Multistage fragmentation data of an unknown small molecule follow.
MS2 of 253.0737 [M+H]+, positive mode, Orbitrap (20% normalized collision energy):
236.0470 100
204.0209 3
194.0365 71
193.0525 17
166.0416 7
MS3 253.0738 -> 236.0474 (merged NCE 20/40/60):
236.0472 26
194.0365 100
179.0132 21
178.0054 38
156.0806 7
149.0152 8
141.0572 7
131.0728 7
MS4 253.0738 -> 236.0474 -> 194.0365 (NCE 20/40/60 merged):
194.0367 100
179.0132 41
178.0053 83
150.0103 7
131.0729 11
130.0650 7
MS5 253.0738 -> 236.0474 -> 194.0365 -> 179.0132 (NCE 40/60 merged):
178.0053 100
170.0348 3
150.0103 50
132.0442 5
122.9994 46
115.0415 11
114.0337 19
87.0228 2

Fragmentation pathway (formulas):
C12H14ClN2O2+ -(H3N)-> C12H11ClNO2+ -(C2H2O)-> C10H9ClNO+ -(CH3)-> C9H6ClNO+
{"formula": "C12H13ClN2O2", "smiles": "NC(Cc1c[nH]c2c(Cl)cccc12)C(=O)OC"}
